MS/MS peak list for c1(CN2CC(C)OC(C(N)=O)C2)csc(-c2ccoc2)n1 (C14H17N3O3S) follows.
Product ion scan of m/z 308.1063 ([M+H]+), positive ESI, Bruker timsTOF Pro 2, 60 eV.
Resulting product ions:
over 30%: 70.995; 94.029. 5 to 30%: 72.991; 164.017. up to 5%: 109.011; 136.022; 178.033.
CCS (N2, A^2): 165.2
